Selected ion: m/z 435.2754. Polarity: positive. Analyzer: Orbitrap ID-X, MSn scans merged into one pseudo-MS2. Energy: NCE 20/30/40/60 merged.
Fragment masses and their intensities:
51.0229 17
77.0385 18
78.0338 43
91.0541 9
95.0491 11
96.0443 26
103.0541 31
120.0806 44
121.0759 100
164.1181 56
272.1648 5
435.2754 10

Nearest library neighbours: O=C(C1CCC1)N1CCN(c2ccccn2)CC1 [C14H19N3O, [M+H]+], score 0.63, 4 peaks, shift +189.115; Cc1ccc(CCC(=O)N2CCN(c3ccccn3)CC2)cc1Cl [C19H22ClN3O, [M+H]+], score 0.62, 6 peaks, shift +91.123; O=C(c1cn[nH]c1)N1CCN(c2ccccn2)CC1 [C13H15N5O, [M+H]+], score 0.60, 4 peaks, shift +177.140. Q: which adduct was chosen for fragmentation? [M+H]+. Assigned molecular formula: C26H34N4O2. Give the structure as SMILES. O=C(CC1CCCCC1)NC(Cc1ccccc1)C(=O)N1CCN(c2ccccn2)CC1. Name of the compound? 2-CYCLOHEXYL-N-{1-OXO-3-PHENYL-1-[4-(PYRIDIN-2-YL)PIPERAZIN-1-YL]PROPAN-2-YL}ACETAMIDE.
